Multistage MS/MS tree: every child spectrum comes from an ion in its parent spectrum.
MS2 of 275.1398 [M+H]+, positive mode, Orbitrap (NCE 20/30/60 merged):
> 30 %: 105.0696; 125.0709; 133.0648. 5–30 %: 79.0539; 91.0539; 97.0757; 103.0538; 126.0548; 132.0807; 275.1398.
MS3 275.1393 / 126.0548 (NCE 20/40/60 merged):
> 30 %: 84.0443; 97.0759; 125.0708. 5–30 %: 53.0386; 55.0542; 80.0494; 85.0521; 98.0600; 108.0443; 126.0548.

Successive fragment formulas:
C15H19N2O3+, minus C9H11NO gives C6H8NO2+
Provide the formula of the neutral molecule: C15H18N2O3
Structural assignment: O=C(CC1CCNC1=O)NC1(c2ccccc2)COC1
